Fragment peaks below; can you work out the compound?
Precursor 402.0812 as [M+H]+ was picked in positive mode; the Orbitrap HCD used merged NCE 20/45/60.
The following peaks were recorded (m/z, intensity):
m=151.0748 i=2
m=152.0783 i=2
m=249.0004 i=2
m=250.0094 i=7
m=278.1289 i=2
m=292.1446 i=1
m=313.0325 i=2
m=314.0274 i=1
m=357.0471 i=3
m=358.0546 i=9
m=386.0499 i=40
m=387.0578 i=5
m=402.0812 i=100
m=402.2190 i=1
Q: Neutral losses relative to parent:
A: CH3 (a methyl radical) to 387.0578
Q: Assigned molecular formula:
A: C19H20BrN3O2
Q: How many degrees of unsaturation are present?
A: 11
Q: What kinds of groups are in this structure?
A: methoxy; aniline nitrogen; benzene ring; pyridine; aryl bromide
Q: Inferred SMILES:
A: COc1ccc(Nc2cc(C)nc3c(C)cc(Br)c(N)c23)cc1OC
